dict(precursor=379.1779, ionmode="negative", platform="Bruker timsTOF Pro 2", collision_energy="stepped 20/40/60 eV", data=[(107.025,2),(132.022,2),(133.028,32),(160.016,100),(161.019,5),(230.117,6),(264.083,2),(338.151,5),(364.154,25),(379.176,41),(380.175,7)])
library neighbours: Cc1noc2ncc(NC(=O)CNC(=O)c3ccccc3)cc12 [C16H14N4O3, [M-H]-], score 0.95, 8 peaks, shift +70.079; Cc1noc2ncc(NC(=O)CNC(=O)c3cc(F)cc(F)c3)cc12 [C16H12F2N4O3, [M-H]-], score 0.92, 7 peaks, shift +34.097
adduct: [M-H]-
candidate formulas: C21H24N4O3 (+0.9 ppm), C20H29ClN2O3 (-3.9 ppm), C16H24F4N4O2 (+4.3 ppm), C14H29FN6OS2 (+6.2 ppm); 68 CHNOPSFCl formulas within 10 ppm
formula: C21H24N4O3
fragments: 364.154 C20H20N4O3-; 230.117 C14H16NO2-; 160.016 C7H2N3O2-
groups: amide, benzene ring, pyridine
smiles: Cc1ccccc1C(=O)NC(CC(C)C)C(=O)Nc1cnc2onc(C)c2c1
